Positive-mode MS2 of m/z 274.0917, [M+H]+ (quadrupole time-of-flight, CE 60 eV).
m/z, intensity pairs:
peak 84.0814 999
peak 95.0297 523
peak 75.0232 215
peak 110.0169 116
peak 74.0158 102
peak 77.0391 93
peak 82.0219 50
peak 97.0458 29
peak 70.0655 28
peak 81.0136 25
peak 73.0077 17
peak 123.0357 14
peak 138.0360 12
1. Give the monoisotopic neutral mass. 273.0835
2. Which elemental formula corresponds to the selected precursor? C12H17FNO3S+
3. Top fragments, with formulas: 110.0169 C6H3FO+, 95.0297 C6H4F+, 84.0814 C5H10N+, 82.0219 C5H3F+, 77.0391 C6H5+, 75.0232 C6H3+
4. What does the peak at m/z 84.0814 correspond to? C5H10N+
5. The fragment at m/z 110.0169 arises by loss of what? C6H14NO2S
6. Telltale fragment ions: 84.0814 = tetrahydropyridinium (piperidine type), 77.0391 = phenyl
7. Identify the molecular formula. C12H16FNO3S
8. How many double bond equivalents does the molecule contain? 5
9. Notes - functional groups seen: methoxy, sulfonamide, benzene ring, piperidine, aryl fluoride
10. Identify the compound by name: 1-(5-fluoro-2-methoxybenzenesulfonyl)piperidine
11. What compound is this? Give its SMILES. C1CCCCN1S(=O)(=O)c1cc(F)ccc1OC
